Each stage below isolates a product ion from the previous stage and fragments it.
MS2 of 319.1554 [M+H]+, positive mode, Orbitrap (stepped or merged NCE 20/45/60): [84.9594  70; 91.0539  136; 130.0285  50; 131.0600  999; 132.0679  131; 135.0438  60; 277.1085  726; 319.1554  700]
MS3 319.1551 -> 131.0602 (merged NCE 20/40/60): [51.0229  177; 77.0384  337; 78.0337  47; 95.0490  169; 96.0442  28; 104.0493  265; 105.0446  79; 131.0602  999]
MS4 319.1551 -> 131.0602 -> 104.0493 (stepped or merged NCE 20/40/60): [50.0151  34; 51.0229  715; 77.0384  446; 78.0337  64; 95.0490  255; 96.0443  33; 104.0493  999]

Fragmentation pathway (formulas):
C19H19N4O+ -(C11H12N2O)-> C8H7N2+ -(CHN)-> C7H6N+
Formula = C19H18N4O
Smiles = CC(C)n1cnc2cc(CNC(=O)c3ccc(C#N)cc3)ccc21
Name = 4-CYANO-N-{[1-(PROPAN-2-YL)-1H-1,3-BENZODIAZOL-5-YL]METHYL}BENZAMIDE
